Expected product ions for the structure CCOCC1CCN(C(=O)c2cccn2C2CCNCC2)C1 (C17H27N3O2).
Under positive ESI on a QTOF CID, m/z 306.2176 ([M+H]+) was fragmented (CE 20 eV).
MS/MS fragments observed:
**large, 30-100%** 177.103 [C10H13N2O+] / 130.123 [C7H16NO+] / 156.102 [C8H14NO2+] / 306.218 [C17H28N3O2+] / 82.066 [C5H8N+]
**medium, 5-30%** 112.076 [C6H10NO+] / 84.081 [C5H10N+] / 128.071 [C6H10NO2+]
**small, 0-5%** 223.145 [C12H19N2O2+] / 110.061 [C6H8NO+] / 96.045 [C5H6NO+]
CCS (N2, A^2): 176.2
